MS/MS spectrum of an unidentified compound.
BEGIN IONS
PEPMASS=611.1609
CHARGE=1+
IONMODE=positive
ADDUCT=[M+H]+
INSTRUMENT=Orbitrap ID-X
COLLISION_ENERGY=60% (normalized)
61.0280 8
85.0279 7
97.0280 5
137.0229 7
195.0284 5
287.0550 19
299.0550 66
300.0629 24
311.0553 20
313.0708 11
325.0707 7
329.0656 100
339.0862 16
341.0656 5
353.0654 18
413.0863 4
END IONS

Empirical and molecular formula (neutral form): C27H30O16. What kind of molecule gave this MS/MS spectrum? Phenylpropanoids and polyketides / Flavonoids. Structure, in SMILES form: O=c1cc(-c2ccc(O)c(O)c2)oc2c(C3OC(CO)C(O)C(O)C3OC3OC(CO)C(O)C(O)C3O)c(O)cc(O)c12. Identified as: 2''-O-beta-L-galactopyranosylorientin. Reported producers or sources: Trollius ledebouri, Cannabis sativa.
